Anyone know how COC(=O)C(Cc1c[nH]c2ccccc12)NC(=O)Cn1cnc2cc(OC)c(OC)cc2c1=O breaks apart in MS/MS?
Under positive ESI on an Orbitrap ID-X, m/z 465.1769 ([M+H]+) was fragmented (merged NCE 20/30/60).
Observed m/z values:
130.065 | 2% (C9H8N+)
189.066 | 56% (C10H9N2O2+)
190.050 | 7% (C10H8NO3+)
192.066 | 3%
207.076 | 2% (C10H11N2O3+)
219.076 | 39% (C11H11N2O3+)
237.087 | 2%
247.071 | 100% (C12H11N2O4+)
